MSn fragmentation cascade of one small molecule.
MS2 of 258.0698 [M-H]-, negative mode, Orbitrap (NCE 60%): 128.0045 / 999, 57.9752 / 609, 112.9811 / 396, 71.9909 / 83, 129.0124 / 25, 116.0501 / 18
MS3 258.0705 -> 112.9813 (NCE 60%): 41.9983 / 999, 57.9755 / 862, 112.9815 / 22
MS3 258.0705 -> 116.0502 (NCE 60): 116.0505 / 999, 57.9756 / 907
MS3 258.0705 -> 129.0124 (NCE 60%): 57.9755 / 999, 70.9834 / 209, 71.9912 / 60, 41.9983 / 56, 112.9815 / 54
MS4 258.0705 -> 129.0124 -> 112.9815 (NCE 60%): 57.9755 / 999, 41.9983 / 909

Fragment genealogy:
C13H12N3OS- -(C10H11N)-> C3HN2OS-
C13H12N3OS- -(C5H6N2OS)-> C8H6N-
C13H12N3OS- -(C9H7N)-> C4H5N2OS- -(CH4)-> C3HN2OS-
Formula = C13H13N3OS
Smiles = c1cccc2[nH]cc(CC3NC(=S)N(C)C3=O)c12
Name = Necrostatin-1
